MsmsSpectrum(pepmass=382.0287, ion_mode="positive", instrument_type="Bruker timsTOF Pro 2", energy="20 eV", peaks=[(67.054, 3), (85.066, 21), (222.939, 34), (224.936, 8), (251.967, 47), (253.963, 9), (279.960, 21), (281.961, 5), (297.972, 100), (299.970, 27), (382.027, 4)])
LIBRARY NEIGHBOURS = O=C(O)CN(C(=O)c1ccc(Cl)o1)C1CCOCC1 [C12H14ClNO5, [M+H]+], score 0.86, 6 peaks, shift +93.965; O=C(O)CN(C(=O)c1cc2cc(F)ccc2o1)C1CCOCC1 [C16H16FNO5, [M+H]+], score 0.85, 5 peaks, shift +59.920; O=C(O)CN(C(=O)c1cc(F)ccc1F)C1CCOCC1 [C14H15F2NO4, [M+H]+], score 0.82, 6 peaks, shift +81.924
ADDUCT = [M+H]+
FORMULA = C16H16BrNO5
RDBE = 9
SMILES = O=C(O)CN(C(=O)c1cc2cc(Br)ccc2o1)C1CCOCC1
